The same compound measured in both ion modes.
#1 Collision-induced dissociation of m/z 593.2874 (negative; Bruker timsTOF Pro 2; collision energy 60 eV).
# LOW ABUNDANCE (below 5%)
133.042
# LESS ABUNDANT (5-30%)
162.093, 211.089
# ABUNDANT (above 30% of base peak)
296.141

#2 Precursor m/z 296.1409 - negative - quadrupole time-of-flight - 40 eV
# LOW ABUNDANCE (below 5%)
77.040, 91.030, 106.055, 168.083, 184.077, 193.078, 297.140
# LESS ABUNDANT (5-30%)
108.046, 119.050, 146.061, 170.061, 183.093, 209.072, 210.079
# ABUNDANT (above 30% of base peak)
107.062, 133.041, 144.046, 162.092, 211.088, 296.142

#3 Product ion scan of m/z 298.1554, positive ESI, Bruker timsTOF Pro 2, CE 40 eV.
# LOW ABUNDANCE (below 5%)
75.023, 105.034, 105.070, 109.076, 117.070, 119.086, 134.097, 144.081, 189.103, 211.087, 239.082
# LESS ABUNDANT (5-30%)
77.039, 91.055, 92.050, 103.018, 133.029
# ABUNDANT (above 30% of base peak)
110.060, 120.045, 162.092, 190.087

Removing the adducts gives 297.1473 from 593.2874 as [2M-H]-; 297.1482 from 296.1409 as [M-H]-; 297.1481 from 298.1554 as [M+H]+.
- What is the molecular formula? C17H19N3O2
- Which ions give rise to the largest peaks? from the [2M-H]- precursor, 296.141 C17H18N3O2-, 211.089 C13H11N2O-, 162.093 C10H12NO-
- Annotated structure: CCCNC(=O)c1cccc(C(=O)Nc2ccnc(C)c2)c1
- Assigned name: N1-(2-methylpyridin-4-yl)-N3-propylbenzene-1,3-dicarboxamide
